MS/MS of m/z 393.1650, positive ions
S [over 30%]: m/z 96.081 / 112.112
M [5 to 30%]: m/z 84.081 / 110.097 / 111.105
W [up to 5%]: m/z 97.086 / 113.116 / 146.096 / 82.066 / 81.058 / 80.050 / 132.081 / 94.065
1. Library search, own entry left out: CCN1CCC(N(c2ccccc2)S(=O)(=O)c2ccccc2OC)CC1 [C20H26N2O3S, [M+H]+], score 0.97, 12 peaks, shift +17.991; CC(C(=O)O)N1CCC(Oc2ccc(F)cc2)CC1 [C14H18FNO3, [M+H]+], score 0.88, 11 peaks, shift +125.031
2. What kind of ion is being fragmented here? [M+H]+
3. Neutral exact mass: 392.1570
4. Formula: C20H25FN2O3S
5. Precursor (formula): C20H26FN2O3S+
6. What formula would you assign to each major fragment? 112.112 C7H14N+, 96.081 C6H10N+, 84.081 C5H10N+
7. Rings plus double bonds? 9
8. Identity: N-(1-ethylpiperidin-4-yl)-3-fluoro-4-methoxy-N-phenylbenzene-1-sulfonamide
9. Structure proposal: N1(CC)CCC(N(c2ccccc2)S(=O)(=O)c2ccc(OC)c(F)c2)CC1
10. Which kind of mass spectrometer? Bruker timsTOF Pro 2
11. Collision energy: 60 eV
12. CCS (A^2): 185.4
